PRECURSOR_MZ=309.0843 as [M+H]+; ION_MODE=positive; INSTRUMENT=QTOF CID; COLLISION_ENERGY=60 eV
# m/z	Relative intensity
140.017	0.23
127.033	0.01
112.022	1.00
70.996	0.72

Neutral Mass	308.0766
Formula	C13H16N4OS2
Precursor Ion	C13H17N4OS2+
Smiles	c1(C)nc(C)c(C(=O)N2CCN(c3nccs3)CC2)s1
Name	1-(2,4-dimethyl-1,3-thiazole-5-carbonyl)-4-(1,3-thiazol-2-yl)piperazine
